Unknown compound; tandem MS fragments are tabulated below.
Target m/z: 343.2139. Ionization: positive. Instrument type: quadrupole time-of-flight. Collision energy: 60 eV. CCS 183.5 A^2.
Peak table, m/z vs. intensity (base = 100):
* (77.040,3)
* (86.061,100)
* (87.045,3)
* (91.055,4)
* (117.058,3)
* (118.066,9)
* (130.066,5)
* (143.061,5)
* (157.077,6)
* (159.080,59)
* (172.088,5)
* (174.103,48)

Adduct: [M+H]+
Formula: C19H26N4O2
Groups: amide, benzene ring, pyrazole
Smiles: CN(C(=O)CCCNC(=O)C(C)(C)C)c1cc(-c2ccccc2)[nH]n1
